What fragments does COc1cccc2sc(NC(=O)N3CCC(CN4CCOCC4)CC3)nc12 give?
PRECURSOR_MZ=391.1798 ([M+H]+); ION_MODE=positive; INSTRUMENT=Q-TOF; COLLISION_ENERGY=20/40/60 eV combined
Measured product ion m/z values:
Peak: 98.097 / 33 C6H12N+
Peak: 100.077 / 6 C5H10NO+
Peak: 185.166 / 36 C10H21N2O+
Peak: 192.000 / 40 C8H4N2O2S+
Peak: 207.023 / 100
Peak: 391.181 / 3 C19H27N4O3S+
CCS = 194.9
